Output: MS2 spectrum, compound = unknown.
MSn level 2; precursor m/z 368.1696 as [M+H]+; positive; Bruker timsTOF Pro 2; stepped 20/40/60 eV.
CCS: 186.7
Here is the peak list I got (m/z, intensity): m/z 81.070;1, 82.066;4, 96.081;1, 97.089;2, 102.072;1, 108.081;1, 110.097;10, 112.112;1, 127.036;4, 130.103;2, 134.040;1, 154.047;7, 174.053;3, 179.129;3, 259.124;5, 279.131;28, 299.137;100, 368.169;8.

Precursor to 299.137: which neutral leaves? C2H3N3
What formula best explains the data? C17H20F3N5O
Structure, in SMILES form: O=C(CN1CCC(Cn2ccnn2)CC1)Nc1ccccc1C(F)(F)F
Name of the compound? 2-{4-[(1H-1,2,3-triazol-1-yl)methyl]piperidin-1-yl}-N-[2-(trifluoromethyl)phenyl]acetamide
